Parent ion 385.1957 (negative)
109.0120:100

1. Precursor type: [M-H]-
2. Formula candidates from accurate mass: C22H30N2O2S (+0.5 ppm), C17H33F2O5P (-1.0 ppm), C15H30F3N4O2P (-7.4 ppm), C14H31FN4O5S (+7.9 ppm), C19H34N2O2S2 (-8.3 ppm); 76 CHNOPSFCl formulas within 10 ppm
3. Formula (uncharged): C22H30N2O2S
4. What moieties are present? amide; thioether; benzene ring
5. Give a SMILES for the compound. O=C(CCNC(=O)C12CC3CC(CC(C3)C1)C2)NCCSc1ccccc1
6. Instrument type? Bruker timsTOF Pro 2
7. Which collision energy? 40 eV
8. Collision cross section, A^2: 200.4
